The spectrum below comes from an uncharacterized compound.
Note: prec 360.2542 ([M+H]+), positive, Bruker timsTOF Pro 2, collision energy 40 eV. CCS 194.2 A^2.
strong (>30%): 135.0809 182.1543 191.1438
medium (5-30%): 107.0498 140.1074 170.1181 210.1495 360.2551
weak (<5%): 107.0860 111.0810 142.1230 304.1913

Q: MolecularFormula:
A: C22H33NO3
Q: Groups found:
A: amide, benzene ring, pyrrolidine
Q: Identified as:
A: 2-methyl-2-[4-(2-methylpropoxy)phenyl]-1-{7-oxa-2-azaspiro[4.5]decan-2-yl}propan-1-one
Q: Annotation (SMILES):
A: CC(C)COc1ccc(C(C)(C)C(=O)N2CCC3(CCCOC3)C2)cc1
